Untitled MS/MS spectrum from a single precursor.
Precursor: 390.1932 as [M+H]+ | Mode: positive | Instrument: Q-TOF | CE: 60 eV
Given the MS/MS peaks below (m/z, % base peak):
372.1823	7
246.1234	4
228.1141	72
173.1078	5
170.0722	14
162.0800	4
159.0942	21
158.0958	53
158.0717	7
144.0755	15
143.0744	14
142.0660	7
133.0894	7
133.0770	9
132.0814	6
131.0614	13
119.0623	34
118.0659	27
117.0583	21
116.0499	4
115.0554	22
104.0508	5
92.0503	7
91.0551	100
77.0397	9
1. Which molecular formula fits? C22H23N5O2
2. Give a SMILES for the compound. c1(C(C)C)ccccc1-n1nc(C(=O)Nc2ccc3c(c2)CCC(=O)N3)nc1C
